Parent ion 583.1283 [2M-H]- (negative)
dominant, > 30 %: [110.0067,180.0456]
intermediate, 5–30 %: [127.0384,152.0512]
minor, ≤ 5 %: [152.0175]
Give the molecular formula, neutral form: C14H13FN2O2S
What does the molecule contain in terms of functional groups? amide; phenol; thioether; benzene ring; pyridine; aryl fluoride
Deduced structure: O=C(CCSc1ccccn1)Nc1cc(F)ccc1O
Identify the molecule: N-(5-fluoro-2-hydroxyphenyl)-3-(pyridin-2-ylsulfanyl)propanamide
Instrument: Bruker timsTOF Pro 2
Collision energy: 40 eV
Collision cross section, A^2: 220.3
